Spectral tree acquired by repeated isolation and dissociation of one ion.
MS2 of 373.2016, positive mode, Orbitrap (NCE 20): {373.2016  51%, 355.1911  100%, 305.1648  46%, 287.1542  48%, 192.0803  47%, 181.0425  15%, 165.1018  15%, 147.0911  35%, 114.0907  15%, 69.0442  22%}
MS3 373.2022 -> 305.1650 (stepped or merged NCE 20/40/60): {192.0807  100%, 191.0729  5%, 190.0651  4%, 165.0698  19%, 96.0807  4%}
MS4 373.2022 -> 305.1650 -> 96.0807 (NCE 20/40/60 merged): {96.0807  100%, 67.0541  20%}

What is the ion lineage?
C23H25N4O+ -(C3H4N2)-> C20H21N2O+ -(C14H11NO)-> C6H10N+
What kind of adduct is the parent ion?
[M+H]+
Determine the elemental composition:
C23H24N4O
Predicted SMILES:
N#Cc1ccccc1-c1ccc(CNC2CC(Cn3cccn3)CC2O)cc1
